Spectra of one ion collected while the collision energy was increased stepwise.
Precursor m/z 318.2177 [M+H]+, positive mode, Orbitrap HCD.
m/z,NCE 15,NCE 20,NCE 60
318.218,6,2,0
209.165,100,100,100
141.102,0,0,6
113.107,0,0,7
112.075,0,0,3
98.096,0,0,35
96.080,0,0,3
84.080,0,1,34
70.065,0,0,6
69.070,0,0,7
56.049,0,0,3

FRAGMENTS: 209.165 C12H21N2O+; 98.096 C6H12N+; 84.080 C5H10N+
FORMULA: C18H27N3O2
SMILES: Cc1cccnc1OCC1CCN(C2CCCCNC2=O)CC1
